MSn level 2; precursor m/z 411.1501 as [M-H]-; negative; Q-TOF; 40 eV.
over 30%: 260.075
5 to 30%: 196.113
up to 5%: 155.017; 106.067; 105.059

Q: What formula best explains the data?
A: C21H24N4O3S
Q: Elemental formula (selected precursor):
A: C21H23N4O3S-
Q: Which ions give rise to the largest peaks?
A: 260.075 C14H14NO2S-, 106.067 C7H8N-
Q: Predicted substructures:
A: amide, aniline nitrogen, sulfonamide, benzene ring, pyrazole
Q: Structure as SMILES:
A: Cc1ccc(N(CCC(=O)Nc2cnn(C)c2)S(=O)(=O)c2ccc(C)cc2)cc1
